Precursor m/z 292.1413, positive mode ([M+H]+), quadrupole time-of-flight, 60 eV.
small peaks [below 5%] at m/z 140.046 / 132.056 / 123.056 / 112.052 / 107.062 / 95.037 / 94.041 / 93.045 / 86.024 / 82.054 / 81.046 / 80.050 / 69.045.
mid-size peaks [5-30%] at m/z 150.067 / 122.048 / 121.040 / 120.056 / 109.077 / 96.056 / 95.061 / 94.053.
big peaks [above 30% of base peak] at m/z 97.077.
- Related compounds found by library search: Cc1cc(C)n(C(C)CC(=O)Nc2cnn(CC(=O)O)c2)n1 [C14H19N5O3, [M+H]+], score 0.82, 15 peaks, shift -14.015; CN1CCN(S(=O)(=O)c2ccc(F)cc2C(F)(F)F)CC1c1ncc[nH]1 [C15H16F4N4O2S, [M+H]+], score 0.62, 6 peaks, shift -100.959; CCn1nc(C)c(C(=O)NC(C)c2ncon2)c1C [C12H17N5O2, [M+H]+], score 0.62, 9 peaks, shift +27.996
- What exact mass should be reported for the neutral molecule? 291.1331
- Formulas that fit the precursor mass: C8H20F3N5OS (-0.1 ppm), C13H17N5O3 (+3.0 ppm), C11H19F2N5S (+3.8 ppm), C9H21F3N3O2P (+5.8 ppm), C8H17F4N5O2 (+7.5 ppm); 18 CHNOPSFCl formulas within 10 ppm
- Candidate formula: C13H17N5O3
- Note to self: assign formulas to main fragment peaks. 150.067 C7H8N3O+, 121.040 C6H5N2O+, 120.056 C6H6N3+, 109.077 C6H9N2+, 97.077 C5H9N2+, 96.056 C4H6N3+, 95.061 C5H7N2+, 94.053 C5H6N2+
- Substructure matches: carboxylic acid; amide; pyrazole
- Inferred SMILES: n1(CCC(=O)Nc2cnn(CC(=O)O)c2)nc(C)cc1C
